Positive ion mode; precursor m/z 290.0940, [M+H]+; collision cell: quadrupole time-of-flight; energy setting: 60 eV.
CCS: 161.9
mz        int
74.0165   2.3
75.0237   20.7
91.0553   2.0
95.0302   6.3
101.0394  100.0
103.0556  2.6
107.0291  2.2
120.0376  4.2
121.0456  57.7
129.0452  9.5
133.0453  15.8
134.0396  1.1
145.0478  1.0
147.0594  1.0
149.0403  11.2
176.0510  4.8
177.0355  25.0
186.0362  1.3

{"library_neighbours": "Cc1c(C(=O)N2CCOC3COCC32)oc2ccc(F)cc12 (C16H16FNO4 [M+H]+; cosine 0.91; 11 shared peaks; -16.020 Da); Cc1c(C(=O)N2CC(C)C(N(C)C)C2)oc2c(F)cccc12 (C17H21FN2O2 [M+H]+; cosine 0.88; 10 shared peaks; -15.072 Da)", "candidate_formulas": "C15H16NO3P (-0.2 ppm), C16H16ClNO2 (-0.8 ppm), C14H12FN3O3 (+1.6 ppm), C9H13ClFN7O (+4.5 ppm); 42 CHNOPSFCl formulas within 10 ppm", "formula": "C14H12FN3O3", "fragments": "177.0355 C10H6FO2+, 176.0510 C10H7FNO+, 149.0403 C9H6FO+, 133.0453 C9H6F+, 121.0456 C8H6F+, 120.0376 C8H5F+", "smiles": "CCc1nonc1NC(=O)c1oc2ccc(F)cc2c1C"}
